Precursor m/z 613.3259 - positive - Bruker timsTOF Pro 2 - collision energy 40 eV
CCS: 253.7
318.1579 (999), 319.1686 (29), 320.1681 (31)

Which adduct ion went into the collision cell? [2M+Na]+. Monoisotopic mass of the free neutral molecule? 295.1685. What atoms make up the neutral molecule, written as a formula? C18H21N3O.
